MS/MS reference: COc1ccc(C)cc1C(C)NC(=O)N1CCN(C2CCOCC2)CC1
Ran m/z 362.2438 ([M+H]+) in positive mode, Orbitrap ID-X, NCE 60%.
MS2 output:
43.0177/0.13 C2H3O+
44.0493/0.13 C2H6N+
55.0540/0.08 C4H7+
56.0492/0.13 C3H6N+
57.0696/0.16 C4H9+
67.0539/0.35 C5H7+
70.0647/0.12 C4H8N+
85.0644/0.07 C5H9O+
87.0913/0.72 C4H11N2+
91.0539/0.45 C7H7+
99.0913/0.73 C5H11N2+
117.0696/0.36 C9H9+
119.0852/0.71 C9H11+
134.0724/0.28
149.0957/1.00 C10H13O+
171.1490/0.84 C9H19N2O+
176.1068/0.30 C11H14NO+
